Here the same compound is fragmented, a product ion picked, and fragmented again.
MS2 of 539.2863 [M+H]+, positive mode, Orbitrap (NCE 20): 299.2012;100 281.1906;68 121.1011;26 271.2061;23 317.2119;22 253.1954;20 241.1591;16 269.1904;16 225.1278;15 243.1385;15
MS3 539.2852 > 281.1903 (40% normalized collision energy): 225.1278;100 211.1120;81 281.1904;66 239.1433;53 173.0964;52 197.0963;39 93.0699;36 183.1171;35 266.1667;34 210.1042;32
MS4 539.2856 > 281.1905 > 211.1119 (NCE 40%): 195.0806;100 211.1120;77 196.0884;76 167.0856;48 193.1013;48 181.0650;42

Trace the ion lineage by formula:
C28H43O10+ -(C8H18O9)-> C20H25O+
What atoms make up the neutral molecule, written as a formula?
C28H42O10
Chemical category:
Lipids and lipid-like molecules > Prenol lipids > Terpene glycosides
Compound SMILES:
CC(=O)OC12CC(C)C(O)C1C=C(COC1OC(CO)C(O)C(O)C1O)CCC1C(C=C(C)C2=O)C1(C)C
